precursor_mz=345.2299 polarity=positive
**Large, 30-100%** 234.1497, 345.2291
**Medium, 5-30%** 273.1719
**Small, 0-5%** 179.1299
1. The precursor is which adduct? [M+H]+
2. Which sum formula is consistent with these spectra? C19H28N4O2
3. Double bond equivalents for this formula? 8
4. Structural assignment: CC(C)n1ncnc1CN1CC(COc2ccccc2)OC(C)(C)C1
5. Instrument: Bruker timsTOF Pro 2
6. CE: 20 eV
